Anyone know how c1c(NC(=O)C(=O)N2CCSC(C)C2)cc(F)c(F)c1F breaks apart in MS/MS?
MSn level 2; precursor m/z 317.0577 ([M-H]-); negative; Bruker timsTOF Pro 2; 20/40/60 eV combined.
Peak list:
Intense:
317.059,257.055,243.039,146.022
Moderate:
172.001,116.054,106.010
Faint:
86.004
Ion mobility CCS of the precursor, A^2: 167.4
